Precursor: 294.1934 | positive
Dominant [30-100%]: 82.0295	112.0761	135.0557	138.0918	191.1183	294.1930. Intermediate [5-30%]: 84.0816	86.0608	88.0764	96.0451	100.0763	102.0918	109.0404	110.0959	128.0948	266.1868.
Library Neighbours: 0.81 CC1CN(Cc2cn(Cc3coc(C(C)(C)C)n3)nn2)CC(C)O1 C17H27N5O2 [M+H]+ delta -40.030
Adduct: [M+H]+
Formula: C14H23N5O2
Fragments: 138.0918 C8H12NO+; 112.0761 C6H10NO+; 88.0764 C4H10NO+; 86.0608 C4H8NO+; 82.0295 C4H4NO+
Name: 2-[({1-[(2-tert-butyl-1,3-oxazol-4-yl)methyl]-1H-1,2,3-triazol-4-yl}methyl)(methyl)amino]ethan-1-ol
Smiles: N(C)(CCO)Cc1cn(Cc2coc(C(C)(C)C)n2)nn1
Instrument: Bruker timsTOF Pro 2
Collision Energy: stepped 20/40/60 eV
Ccs: 179.8
